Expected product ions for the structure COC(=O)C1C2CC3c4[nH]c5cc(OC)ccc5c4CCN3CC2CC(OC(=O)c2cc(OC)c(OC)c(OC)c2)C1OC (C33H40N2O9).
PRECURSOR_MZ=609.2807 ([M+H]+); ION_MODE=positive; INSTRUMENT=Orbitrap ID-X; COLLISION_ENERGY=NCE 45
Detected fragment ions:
{"peakList": [[160.0758,3,"C10H10NO+"],[174.0917,79,"C11H12NO+"],[188.1072,3,"C12H14NO+"],[192.1021,10,"C11H14NO2+"],[195.0655,100,"C10H11O4+"],[224.1287,4,"C12H18NO3+"],[236.1287,11,"C13H18NO3+"],[365.1862,3,"C22H25N2O3+"]]}
